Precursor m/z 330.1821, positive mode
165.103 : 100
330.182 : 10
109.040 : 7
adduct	[M+H]+
neutral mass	329.1739
formula	C18H23N3O3
fragments	165.103 C9H13N2O+; 109.040 C5H5N2O+
groups	amide, methoxy, benzene ring, pyrazole
smiles	CCC(C)n1nc(C(=O)N2CCOc3ccc(OC)cc32)cc1C
name	4-[1-(butan-2-yl)-5-methyl-1H-pyrazole-3-carbonyl]-6-methoxy-3,4-dihydro-2H-1,4-benzoxazine
instrument	Bruker timsTOF Pro 2
collision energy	20 eV
ccs	178.5
